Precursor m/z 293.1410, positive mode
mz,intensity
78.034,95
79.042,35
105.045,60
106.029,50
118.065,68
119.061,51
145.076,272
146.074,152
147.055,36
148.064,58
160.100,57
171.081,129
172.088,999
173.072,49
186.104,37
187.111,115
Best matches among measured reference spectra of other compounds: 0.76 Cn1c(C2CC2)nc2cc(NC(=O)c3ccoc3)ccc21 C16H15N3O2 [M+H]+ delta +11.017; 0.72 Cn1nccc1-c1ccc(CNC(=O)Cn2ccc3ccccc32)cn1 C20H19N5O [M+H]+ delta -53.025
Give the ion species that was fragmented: [M+H]+
Which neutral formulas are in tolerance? C11H18F2N4O3 (-3.3 ppm), C17H16N4O (+4.5 ppm), C14H26ClO2P (-7.4 ppm), C15H26Cl2O (-8.0 ppm), C10H13FN10 (+9.8 ppm); 25 CHNOPSFCl formulas within 10 ppm
Assigned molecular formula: C17H16N4O
What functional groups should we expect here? amide; benzene ring; pyridine; imidazole
Top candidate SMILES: Cn1c(C2CC2)nc2cc(NC(=O)c3ccncc3)ccc21
Instrument: Bruker timsTOF Pro 2
CE: 60 eV
